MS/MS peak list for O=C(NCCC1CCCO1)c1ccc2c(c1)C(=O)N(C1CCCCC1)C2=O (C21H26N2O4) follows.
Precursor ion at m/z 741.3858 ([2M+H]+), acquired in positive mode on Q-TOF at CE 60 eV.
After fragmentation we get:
371.196 999 C21H27N2O4+
273.124 201 C15H17N2O3+
269.129 22 C16H17N2O2+
256.098 368 C15H14NO3+
81.071 70 C6H9+
